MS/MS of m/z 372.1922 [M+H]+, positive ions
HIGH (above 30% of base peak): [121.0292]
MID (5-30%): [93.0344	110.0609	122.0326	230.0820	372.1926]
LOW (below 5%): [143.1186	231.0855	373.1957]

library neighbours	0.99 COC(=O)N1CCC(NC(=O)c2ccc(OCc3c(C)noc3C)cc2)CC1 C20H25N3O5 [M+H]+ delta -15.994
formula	C20H25N3O4
smiles	CC(=O)NC1CCN(C(=O)c2ccc(OCc3c(C)noc3C)cc2)CC1
instrument	Bruker timsTOF Pro 2
collision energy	stepped 20/40/60 eV
ccs	196.1
